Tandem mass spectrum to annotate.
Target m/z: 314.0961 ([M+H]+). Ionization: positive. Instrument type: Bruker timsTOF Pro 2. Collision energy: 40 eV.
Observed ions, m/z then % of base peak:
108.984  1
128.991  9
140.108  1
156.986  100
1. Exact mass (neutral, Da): 313.0881
2. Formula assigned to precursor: C15H18ClFNO3+
3. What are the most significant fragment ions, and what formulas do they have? 156.986 C7H3ClFO+; 128.991 C6H3ClF+
4. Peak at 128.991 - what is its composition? C6H3ClF+
5. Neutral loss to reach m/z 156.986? C8H15NO2
6. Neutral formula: C15H17ClFNO3
7. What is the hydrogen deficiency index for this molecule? 7
8. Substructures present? carboxylic acid, amide, benzene ring, piperidine, aryl fluoride, aryl chloride
9. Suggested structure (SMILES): O=C(O)CCC1CCCCN1C(=O)c1ccc(Cl)cc1F
